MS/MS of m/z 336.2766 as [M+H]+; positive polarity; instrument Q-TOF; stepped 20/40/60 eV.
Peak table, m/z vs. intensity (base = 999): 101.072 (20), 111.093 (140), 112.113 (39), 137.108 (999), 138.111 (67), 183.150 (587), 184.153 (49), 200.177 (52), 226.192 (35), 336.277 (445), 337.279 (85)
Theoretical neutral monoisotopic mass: 335.2685
Fragment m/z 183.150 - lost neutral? C8H15N3
Predicted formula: C18H33N5O
What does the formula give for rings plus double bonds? 5
Structural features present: tertiary amine; urea; piperidine; pyrazole
Write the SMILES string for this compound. Cc1nn(C)c(C)c1C(C)NC(=O)NCCCN1CCC(C)CC1
